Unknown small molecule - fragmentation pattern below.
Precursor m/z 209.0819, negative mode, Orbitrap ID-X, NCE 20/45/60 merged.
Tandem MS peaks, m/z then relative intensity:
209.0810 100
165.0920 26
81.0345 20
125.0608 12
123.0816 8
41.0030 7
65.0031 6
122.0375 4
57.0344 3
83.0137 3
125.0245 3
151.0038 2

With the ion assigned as [M-H]-, the free molecule has mass 209.0819 + 1.0073 = 210.0892.
There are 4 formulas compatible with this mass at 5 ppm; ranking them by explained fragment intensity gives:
C11H14O4 -0.2 ppm, 100%
C5H15N4O3P +4.8 ppm, 63%
C9H16F2OS +0.9 ppm, 46%
C6H15ClN4O2 +3.9 ppm, 14%
The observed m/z 151.0038 matches C7H3O4-, which is contained in C11H14O4 and absent from C5H15N4O3P.
Note: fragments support C11H14O4 best. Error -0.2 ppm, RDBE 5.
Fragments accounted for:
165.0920 C10H13O2-, loss of CO2
125.0608 C7H9O2-, loss of C4H4O2
122.0375 C7H6O2-, loss of C4H7O2
81.0345 C5H5O-, loss of C6H8O3
41.0030 C2HO-, loss of C9H12O3
Which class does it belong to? Organooxygen compounds / Carbonyl compounds
The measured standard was phlorisovalerophenone (C11H14O4), SMILES c1(O)cc(O)c(C(=O)CC(C)C)c(O)c1.
